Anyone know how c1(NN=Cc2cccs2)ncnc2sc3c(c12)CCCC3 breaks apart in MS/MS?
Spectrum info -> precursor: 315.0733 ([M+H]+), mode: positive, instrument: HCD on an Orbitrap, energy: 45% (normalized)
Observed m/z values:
45.0446 8 CH5N2+
160.0214 5 C9H6NS+
190.0432 22 C9H8N3S+
204.0590 91 C10H10N3S+
205.0668 100 C10H11N3S+
206.0746 8 C10H12N3S+
231.0700 8 C11H11N4S+
315.0734 10 C15H15N4S2+
